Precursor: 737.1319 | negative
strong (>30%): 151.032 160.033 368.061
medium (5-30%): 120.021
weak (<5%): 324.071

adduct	[2M-H]-
formula	C16H14ClF2N3O3
fragments	160.033 C5H4F2N3O-; 120.021 C5H2N3O-
smiles	O=C(O)C1CN(C(=O)c2cnn(C(F)F)c2)CC1c1ccc(Cl)cc1
instrument	Bruker timsTOF Pro 2
collision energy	60 eV
ccs	258.2
